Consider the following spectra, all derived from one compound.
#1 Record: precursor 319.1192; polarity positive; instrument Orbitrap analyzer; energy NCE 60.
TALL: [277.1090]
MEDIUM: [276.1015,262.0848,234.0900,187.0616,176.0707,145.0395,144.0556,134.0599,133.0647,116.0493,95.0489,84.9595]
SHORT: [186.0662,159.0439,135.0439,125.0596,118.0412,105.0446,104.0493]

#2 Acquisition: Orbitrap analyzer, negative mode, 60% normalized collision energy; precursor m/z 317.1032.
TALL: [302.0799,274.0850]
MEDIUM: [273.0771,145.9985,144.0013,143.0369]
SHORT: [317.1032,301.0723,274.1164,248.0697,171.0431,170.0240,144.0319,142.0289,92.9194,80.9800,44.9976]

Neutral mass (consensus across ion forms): 318.1119 from 319.1192 as [M+H]+, 318.1105 from 317.1032 as [M-H]-
FORMULA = C18H14N4O2
FRAGMENTS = from the [M-H]- precursor, 302.0799 C17H10N4O2-; 273.0771 C16H9N4O-
SMILES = COc1cccc(-c2cc(=O)n3[nH]c(-c4ccccc4)nc3n2)c1
